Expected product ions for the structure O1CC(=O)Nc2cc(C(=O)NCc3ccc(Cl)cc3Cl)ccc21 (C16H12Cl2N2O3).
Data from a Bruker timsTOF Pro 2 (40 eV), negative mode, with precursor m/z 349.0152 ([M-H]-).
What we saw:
117.0216 3
118.0299 66
119.0375 20
120.0460 100
143.0249 30
145.0411 88
146.0253 22
148.0407 24
173.0350 16
319.0053 18
321.0210 85
349.0134 4
CCS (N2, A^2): 187.2
